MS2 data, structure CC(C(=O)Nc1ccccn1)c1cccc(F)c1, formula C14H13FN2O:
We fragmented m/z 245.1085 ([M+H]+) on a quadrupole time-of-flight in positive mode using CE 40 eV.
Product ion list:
1) 77.039(13)
2) 78.034(30)
3) 95.061(92)
4) 97.046(3)
5) 103.055(94)
6) 121.043(2)
7) 123.061(100)
